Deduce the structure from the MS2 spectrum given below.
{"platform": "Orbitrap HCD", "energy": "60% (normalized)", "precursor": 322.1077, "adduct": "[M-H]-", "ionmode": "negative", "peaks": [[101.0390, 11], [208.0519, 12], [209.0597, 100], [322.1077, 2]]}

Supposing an [M-H]- ion, M works out to 322.1077 + 1.0073 = 323.1150 Da.
Candidates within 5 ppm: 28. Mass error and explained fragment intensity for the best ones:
C13H18N5O3P +0.8 ppm, 100%
C12H14FN7O3 +2.4 ppm, 100%
C19H17NO4 -2.4 ppm, 100%
Parsimony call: C19H17NO4 (-2.4 ppm, RDBE 12) beats C13H18N5O3P, which covers the fragments equally but needs more heteroatom kinds.
MS2 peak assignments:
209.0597 C14H9O2-, loss of C5H7NO2
208.0519 C14H8O2-, loss of C5H8NO2
Solution: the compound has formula C19H17NO4 and SMILES O=C(c1c(-c2ccccc2)oc2ccc(O)cc12)N1CCOCC1.
